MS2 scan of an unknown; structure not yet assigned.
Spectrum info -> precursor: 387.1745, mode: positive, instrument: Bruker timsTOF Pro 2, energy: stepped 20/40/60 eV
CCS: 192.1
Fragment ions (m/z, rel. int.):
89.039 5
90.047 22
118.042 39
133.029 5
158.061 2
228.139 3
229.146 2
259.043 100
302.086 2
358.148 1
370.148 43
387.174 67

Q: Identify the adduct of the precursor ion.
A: [M+H]+
Q: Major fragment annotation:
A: 370.148 C21H24NO3S+, 259.043 C14H11O3S+, 118.042 C8H6O+, 90.047 C7H6+, 89.039 C7H5+
Q: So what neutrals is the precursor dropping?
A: H3N (ammonia) to 370.148
Q: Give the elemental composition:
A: C21H26N2O3S
Q: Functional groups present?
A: amide; primary amine; benzene ring; piperidine
Q: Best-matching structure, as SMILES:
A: CC(N)C1CCCN(C(=O)c2cccc(CS(=O)(=O)c3ccccc3)c2)C1
